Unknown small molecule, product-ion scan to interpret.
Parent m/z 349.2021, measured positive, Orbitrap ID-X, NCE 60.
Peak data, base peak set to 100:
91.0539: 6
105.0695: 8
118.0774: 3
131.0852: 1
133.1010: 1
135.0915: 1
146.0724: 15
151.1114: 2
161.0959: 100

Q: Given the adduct [M+H]+, what is the neutral mass? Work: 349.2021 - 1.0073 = 348.1948 Da.
Accurate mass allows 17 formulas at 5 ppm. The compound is C21H24N4O (-0.5 ppm, 12 rings plus double bonds).
My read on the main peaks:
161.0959 C11H13O+, loss of C10H12N4
105.0695 C8H9+, loss of C13H16N4O
91.0539 C7H7+, loss of C14H18N4O
Putative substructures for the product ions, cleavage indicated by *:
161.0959 *C(=O)c1ccc(C(C)(C)C)cc1
105.0695 *c1ccc(C)c(C)c1
The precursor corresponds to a C21H24N4O species with structure Cc1ccc(-c2nc(N)n(C(=O)c3ccc(C(C)(C)C)cc3)n2)cc1C.
